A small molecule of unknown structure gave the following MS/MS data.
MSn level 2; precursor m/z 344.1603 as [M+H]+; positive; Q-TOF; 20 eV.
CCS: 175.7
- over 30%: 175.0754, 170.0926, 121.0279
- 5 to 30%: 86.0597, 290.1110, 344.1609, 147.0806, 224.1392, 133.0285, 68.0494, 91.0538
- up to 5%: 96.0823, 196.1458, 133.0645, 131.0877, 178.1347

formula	C18H21N3O4
rdbe	10
groups	amide; alcohol; benzene ring; pyrrolidine
smiles	Cc1noc(C2CC(O)CN2C(=O)c2ccccc2OC2CCC2)n1
